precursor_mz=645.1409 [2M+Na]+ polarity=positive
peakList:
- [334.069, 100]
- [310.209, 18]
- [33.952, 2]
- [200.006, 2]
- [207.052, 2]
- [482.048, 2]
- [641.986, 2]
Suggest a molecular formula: C15H12F3NO3. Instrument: Bruker timsTOF Pro 2. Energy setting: 20 eV. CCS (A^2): 252.8.
